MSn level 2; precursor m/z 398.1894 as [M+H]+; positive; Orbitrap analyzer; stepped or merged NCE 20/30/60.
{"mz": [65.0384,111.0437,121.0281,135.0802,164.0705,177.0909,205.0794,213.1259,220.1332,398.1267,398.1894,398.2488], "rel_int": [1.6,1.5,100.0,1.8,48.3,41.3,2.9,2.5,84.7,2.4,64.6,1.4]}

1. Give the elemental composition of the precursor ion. C22H28N3O2S+
2. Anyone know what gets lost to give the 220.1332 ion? C9H10N2S
3. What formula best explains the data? C22H27N3O2S
4. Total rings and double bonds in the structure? 11
5. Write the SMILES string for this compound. CCCCOc1ccc(C(=O)NCCn2nc(C)c(-c3ccsc3)c2C)cc1
